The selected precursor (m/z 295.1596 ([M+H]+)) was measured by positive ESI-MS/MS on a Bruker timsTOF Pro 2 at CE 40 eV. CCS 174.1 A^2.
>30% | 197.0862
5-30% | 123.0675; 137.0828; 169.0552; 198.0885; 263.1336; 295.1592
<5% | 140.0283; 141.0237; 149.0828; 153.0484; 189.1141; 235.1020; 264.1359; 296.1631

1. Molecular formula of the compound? C14H22N4OS
2. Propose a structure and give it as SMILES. COC1CCC(Nc2cc(N3CCSCC3)ncn2)C1
